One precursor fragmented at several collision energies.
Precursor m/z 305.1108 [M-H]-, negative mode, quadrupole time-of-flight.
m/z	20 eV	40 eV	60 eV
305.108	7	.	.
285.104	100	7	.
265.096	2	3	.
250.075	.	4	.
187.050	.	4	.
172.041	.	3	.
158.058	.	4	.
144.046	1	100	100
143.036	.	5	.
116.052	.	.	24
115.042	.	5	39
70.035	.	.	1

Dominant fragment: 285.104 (C16H14FN2O2-) at low energy, 144.046 (C9H6NO-) at high energy.
Q: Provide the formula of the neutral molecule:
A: C16H16F2N2O2
Q: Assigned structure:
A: CC1CCC(F)(F)CN1C(=O)c1cc2ccccc2c(=O)[nH]1
